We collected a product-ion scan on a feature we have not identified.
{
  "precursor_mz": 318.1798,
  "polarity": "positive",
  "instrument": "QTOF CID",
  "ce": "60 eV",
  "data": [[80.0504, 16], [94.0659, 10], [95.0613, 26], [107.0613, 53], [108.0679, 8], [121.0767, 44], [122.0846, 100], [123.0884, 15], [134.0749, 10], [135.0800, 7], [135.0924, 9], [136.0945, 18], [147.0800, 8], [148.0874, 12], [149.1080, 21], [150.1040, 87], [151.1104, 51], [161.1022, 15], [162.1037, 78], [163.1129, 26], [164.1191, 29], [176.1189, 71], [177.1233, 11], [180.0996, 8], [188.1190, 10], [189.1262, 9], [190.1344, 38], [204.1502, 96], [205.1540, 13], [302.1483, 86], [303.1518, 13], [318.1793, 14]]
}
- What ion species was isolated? [M+H]+
- Neutral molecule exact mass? 317.1715
- Give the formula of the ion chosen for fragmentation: C15H23F3N3O+
- Give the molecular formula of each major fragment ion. 302.1483 C14H19F3N3O+; 161.1022 C8H13F2N+; 148.0874 C8H10N3+
- Composition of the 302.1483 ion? C14H19F3N3O+
- Fragment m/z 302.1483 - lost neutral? CH4
- Molecular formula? C15H22F3N3O
- What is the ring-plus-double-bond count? 5
- Does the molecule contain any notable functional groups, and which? alcohol; aniline nitrogen; piperidine; pyrimidine; trifluoromethyl
- Propose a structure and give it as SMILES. CC(C)c1nccc(N2CCC(C(C)(O)C(F)(F)F)CC2)n1
